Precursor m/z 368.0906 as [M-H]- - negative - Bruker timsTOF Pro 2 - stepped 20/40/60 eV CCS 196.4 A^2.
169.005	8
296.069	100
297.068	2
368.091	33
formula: C17H20ClNO6
precursor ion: C17H19ClNO6-
groups: carboxylic acid, amide, benzene ring, aryl chloride
smiles: O=C(O)CCN(C(=O)c1cc(Cl)c2c(c1)OCCO2)C1CCOCC1
